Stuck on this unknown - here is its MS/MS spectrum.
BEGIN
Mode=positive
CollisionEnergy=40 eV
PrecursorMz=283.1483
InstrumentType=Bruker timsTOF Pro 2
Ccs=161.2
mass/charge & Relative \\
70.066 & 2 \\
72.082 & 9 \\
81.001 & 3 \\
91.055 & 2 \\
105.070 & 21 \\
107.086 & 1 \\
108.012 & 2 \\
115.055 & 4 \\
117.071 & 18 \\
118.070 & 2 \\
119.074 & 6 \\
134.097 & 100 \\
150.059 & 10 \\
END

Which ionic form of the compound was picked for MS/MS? [M+H]+
neutral_monoisotopic_mass: 282.1402
Determine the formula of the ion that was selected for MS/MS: C14H23N2O2S+
m/z 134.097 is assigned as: C9H12N+
The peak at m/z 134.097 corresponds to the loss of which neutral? C5H11NO2S
Which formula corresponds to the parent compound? C14H22N2O2S
Unsaturation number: 5
Candidate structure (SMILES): CC(C)(CNS(C)(=O)=O)N1CCc2ccccc2C1
Name: N-[2-methyl-2-(1,2,3,4-tetrahydroisoquinolin-2-yl)propyl]methanesulfonamide
